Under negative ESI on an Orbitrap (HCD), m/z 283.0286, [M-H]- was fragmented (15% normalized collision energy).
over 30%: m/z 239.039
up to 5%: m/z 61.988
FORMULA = C12H10ClFN2O3
RDBE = 8
SMILES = O=C(O)C1=NN(Cc2ccc(F)cc2Cl)C(=O)CC1
